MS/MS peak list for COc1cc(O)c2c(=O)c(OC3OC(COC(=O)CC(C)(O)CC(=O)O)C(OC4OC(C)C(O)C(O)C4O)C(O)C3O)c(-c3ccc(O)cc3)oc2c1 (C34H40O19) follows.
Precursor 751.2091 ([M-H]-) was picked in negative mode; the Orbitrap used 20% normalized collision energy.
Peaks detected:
298.0462	30	C16H10O6-
299.0543	43	C16H11O6-
607.1663	100	C28H31O15-
649.1756	34	C30H33O16-
751.2134	18
